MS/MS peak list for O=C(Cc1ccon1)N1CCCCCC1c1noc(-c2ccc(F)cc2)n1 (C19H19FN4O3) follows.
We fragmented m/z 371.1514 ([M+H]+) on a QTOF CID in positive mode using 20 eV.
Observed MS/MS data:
<peaks>
- 98.097 = 22 C6H12N+
- 123.025 = 7
- 207.113 = 100
- 231.125 = 5
- 232.111 = 5
- 262.136 = 23 C14H17FN3O+
- 353.141 = 3 C19H18FN4O2+
- 371.152 = 43 C19H20FN4O3+
</peaks>
Collision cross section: 180.8
